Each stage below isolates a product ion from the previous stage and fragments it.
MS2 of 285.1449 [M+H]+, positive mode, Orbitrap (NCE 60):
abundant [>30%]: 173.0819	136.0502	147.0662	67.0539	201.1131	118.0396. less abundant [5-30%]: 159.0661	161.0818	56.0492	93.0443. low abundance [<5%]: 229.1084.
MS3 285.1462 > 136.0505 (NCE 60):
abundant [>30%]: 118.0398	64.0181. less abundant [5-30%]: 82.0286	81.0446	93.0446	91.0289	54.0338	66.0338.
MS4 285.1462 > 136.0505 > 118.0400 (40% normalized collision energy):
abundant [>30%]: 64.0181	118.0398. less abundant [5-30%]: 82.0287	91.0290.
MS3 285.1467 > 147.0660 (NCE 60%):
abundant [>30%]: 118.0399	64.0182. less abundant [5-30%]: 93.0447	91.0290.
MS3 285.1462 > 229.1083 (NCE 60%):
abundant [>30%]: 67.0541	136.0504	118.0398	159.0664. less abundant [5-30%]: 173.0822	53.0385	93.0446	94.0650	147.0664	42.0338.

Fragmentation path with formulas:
C14H17N6O+ -(C8H11N3)-> C6H6N3O+ -(H2O)-> C6H4N3+
C14H17N6O+ -(C7H10N2O)-> C7H7N4+
C14H17N6O+ -(C2H4N2)-> C12H13N4O+
Q: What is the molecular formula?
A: C14H16N6O
Q: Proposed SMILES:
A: c1(N2CCCC(c3nc(C)no3)C2)ncnc2[nH]ccc12
